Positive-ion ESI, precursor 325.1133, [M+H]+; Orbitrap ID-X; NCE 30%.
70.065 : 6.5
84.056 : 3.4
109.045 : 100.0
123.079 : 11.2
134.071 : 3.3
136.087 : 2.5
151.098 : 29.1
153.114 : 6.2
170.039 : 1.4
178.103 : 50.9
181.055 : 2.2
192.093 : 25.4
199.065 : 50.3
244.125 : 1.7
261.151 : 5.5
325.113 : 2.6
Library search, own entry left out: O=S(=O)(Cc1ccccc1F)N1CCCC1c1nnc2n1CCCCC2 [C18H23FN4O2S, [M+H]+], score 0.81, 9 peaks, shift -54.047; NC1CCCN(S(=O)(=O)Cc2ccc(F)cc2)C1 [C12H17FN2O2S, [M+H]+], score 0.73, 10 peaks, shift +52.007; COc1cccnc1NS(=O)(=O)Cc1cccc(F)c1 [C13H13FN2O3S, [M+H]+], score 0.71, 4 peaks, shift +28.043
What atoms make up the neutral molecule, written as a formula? C14H17FN4O2S
What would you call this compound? 3-{1-[(3-FLUOROPHENYL)METHANESULFONYL]PYRROLIDIN-2-YL}-5-METHYL-4H-1,2,4-TRIAZOLE
Give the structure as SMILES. Cc1nc(C2CCCN2S(=O)(=O)Cc2cccc(F)c2)n[nH]1
